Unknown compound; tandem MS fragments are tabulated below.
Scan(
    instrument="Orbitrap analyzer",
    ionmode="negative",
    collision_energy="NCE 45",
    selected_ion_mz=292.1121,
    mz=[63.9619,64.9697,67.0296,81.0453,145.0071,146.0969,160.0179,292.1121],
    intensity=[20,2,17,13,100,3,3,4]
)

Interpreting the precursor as [M-H]- gives M = 292.1121 + 1.0073, i.e. 293.1194 Da.
The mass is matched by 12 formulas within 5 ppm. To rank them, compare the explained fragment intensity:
C14H19N3O2S -1.4 ppm, 100%
C12H21FNO4P +0.5 ppm, 67%
C14H16F5N -3.1 ppm, 67%
C13H21ClFNO3 -0.1 ppm, 65%
C12H13F2N7 -2.3 ppm, 23%
Under C14H19N3O2S, m/z 63.9619 reads as O2S-; under C14H16F5N it has no valid formula.
Note: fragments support C14H19N3O2S best. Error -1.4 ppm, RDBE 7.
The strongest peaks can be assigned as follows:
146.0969 C10H12N-, loss of C4H6N2O2S
145.0071 C4H5N2O2S-, loss of C10H13N
81.0453 C4H5N2-, loss of C10H13NO2S
67.0296 C3H3N2-, loss of C11H15NO2S
63.9619 O2S-, loss of C14H18N3
Bond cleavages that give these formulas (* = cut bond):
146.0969 *NC(C)c1cc(C)cc(C)c1
145.0071 *S(=O)(=O)c1cn(C)cn1
81.0453 *c1cn(C)cn1
67.0296 *c1cn(*)cn1
Identification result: N-[1-(3,5-dimethylphenyl)ethyl]-1-methyl-1H-imidazole-4-sulfonamide (C14H19N3O2S) with SMILES Cc1cc(C)cc(C(C)NS(=O)(=O)c2cn(C)cn2)c1.
Stereochemical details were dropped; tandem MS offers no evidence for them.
